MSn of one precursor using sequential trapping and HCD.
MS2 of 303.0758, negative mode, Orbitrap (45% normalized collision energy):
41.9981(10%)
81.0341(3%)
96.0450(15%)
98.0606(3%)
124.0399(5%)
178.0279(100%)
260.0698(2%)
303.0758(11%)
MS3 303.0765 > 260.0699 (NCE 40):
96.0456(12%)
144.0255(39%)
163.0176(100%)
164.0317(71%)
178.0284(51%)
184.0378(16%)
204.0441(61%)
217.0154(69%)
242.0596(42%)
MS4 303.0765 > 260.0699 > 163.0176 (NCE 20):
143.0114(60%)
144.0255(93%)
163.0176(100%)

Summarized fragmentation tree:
C13H11F4N2O2- -(CHNO)-> C12H10F4NO- -(C5H7NO)-> C7H3F4-
Precursor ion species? [M-H]-. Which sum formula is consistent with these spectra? C13H12F4N2O2. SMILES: O=C1CCCC(C(=O)Nc2ccc(F)c(C(F)(F)F)c2)N1.
